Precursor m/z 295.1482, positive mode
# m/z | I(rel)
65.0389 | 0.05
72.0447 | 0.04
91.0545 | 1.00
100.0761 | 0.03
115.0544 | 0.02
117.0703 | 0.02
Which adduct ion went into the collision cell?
[M+H]+
MONOISOTOPIC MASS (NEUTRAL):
294.1402
Formula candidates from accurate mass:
C23H18 (+0.2 ppm), C15H22N2O2S (+2.5 ppm), C7H18F4N6O2 (-6.2 ppm); 24 CHNOPSFCl formulas within 10 ppm
What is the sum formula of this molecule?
C15H22N2O2S
Diagnostic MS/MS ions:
91.0545 = benzyl/tropylium
Deduced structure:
CC(SCc1ccccc1)C(=O)NCCC(=O)N(C)C
MS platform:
Bruker timsTOF Pro 2
Energy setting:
60 eV
Collision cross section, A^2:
163.7
